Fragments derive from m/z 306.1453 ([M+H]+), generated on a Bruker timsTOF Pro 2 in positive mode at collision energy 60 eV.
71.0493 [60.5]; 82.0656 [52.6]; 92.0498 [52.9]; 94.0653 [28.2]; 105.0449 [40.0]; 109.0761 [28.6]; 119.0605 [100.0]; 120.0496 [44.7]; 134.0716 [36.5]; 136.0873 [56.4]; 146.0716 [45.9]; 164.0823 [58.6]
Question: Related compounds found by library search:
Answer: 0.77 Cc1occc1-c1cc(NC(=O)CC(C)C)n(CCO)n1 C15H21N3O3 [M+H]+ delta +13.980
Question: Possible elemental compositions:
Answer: C15H19N3O4 (+1.5 ppm), C13H21F2N3OS (+2.2 ppm), C16H15N7 (-2.9 ppm), C11H23F3NO3P (+4.1 ppm); 26 CHNOPSFCl formulas within 10 ppm
Question: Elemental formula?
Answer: C15H19N3O4
Question: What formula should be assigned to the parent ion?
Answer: C15H20N3O4+
Question: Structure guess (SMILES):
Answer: c1cc(-c2cc(NC(=O)C3CCCO3)n(CCO)n2)c(C)o1
